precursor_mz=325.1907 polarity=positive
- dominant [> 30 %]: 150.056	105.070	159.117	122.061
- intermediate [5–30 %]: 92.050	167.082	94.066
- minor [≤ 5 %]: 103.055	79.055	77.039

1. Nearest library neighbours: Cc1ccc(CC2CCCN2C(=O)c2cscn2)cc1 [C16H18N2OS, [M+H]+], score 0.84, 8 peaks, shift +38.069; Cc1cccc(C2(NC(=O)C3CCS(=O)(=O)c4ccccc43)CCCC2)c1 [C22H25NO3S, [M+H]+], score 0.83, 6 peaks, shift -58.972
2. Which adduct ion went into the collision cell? [M+H]+
3. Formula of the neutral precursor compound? C20H24N2O2
4. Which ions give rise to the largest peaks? 159.117 C12H15+, 150.056 C8H8NO2+, 122.061 C7H8NO+, 105.070 C8H9+, 92.050 C6H6N+
5. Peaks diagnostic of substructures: 77.039 = phenyl
6. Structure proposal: Cc1cccc(C2(NC(=O)Cn3cccc(C)c3=O)CCCC2)c1
7. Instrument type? Bruker timsTOF Pro 2
8. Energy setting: 20/40/60 eV combined
9. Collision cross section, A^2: 253.5
